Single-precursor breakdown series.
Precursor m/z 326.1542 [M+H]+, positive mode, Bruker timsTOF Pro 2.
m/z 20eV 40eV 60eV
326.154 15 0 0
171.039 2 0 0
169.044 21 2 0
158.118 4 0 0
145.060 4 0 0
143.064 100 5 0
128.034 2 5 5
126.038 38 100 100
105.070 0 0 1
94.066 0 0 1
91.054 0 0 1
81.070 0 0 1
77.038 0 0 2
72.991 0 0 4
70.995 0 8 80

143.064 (C6H11N2S+) is most intense at low collision energy but is overtaken by 126.038 (C6H8NS+) at high collision energy.
{"formula": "C15H23N3O3S", "smiles": "CCc1nc(CNC(=O)NC2CCOC3(CCOC3)C2)cs1"}
